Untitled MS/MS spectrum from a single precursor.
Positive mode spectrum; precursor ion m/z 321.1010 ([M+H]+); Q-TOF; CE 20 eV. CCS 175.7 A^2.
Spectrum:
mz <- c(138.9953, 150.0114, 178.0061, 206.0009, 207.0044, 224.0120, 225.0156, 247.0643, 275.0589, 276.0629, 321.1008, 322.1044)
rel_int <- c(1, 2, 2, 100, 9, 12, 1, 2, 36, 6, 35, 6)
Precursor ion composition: C16H18ClN2O3+
What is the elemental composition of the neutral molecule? C16H17ClN2O3
DBE: 9
Can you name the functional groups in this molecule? amide, benzene ring, aryl chloride
Give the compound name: 2-(2-chlorophenyl)-4-(3-ethoxy-3-methylazetidine-1-carbonyl)-1,3-oxazole
What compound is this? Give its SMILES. CCOC1(C)CN(C(=O)c2coc(-c3ccccc3Cl)n2)C1
